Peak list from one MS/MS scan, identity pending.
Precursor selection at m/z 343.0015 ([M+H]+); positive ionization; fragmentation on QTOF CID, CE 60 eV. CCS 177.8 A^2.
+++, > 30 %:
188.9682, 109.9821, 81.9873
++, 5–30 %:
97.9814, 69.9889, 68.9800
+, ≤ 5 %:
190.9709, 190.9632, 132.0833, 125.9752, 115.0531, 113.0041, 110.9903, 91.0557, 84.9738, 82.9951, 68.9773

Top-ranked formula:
C13H8F2N2O3S2
Contained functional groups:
benzene ring, thiophene, aryl fluoride
Structure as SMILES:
CS(=O)(=O)c1cc(-c2nc(-c3cc(F)cc(F)c3)no2)cs1
Compound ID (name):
3-(3,5-difluorophenyl)-5-(5-methanesulfonylthiophen-3-yl)-1,2,4-oxadiazole
